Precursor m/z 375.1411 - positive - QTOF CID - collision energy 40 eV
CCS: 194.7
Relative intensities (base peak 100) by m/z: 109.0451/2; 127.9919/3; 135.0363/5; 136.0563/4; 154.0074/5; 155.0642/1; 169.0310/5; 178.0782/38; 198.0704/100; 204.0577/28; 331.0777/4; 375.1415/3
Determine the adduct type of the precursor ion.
[M+H]+
Composition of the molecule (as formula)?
C17H19FN6OS
Structure, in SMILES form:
CCC(CC)c1nnc(NC(=O)c2nc(C)n(-c3ccc(F)cc3)n2)s1
